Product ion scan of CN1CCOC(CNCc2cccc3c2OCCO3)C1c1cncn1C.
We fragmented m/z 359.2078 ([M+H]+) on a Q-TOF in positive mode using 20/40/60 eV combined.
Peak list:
+++ >30%:
359.2103 [C19H27N4O3+]; 196.1082; 140.0461
++ 5-30%:
164.1072 [C10H14NO+]; 130.0653 [C9H8N+]; 120.0818 [C8H10N+]
